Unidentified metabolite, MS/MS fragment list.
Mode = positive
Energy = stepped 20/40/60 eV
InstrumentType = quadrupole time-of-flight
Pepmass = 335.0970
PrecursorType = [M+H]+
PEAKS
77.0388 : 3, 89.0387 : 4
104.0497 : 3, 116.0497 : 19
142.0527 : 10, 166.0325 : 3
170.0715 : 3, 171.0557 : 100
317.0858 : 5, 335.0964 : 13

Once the [M+H]+ adduct is accounted for, M = 335.0970 - 1.0073 = 334.0897 Da.
Tolerance 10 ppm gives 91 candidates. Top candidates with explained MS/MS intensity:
C15H15FN4O2S -0.8 ppm, 96%
C18H14N4OS +2.7 ppm, 100%
C10H10N10O4 +3.2 ppm, 100%
Equally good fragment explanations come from C18H14N4OS and C10H10N10O4. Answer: C18H14N4OS, with +2.7 ppm error and RDBE 14.
Peak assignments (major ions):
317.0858 C18H13N4S+, loss of water (H2O)
171.0557 C10H7N2O+, loss of C8H8N2S
166.0325 C8H8NOS+, loss of C10H7N3
142.0527 C9H6N2+, loss of C9H9N2OS
77.0388 C6H5+, loss of C12H10N4OS; phenyl
Formula C18H14N4OS - structure N#Cc1c(NC(=O)c2ccn(-c3ccccc3)n2)sc2c1CCC2.
